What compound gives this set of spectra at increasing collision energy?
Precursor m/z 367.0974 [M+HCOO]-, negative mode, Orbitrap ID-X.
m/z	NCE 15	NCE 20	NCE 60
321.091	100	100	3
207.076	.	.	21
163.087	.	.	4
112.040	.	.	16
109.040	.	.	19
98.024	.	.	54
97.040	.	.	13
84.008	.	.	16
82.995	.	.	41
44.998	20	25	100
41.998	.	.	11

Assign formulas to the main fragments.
321.091 C15H17N2O4S-, 207.076 C10H11N2O3-, 112.040 C5H6NO2-, 109.040 C5H5N2O-, 98.024 C4H4NO2-, 97.040 C4H5N2O-, 84.008 C3H2NO2-, 82.995 C4H3S-
Neutral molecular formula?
C15H18N2O4S
Compound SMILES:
O=C(CN1C(=O)CCC1=O)NC1(c2cccs2)CCOCC1
